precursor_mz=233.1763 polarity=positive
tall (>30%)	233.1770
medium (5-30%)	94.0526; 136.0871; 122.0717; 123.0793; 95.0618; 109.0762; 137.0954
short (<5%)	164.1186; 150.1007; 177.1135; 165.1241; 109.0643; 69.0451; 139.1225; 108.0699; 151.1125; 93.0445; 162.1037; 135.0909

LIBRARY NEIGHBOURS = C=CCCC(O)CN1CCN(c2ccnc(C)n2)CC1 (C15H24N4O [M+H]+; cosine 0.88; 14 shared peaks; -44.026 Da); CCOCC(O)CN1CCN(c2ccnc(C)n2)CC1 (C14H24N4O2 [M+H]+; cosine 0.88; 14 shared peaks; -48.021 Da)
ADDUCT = [M+H-CH3OH]+
FORMULA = C14H24N4O
SMILES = CCC(CN1CCN(c2ccnc(C)n2)CC1)OC
INSTRUMENT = Bruker timsTOF Pro 2
COLLISION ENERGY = stepped 20/40/60 eV
CCS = 159.2
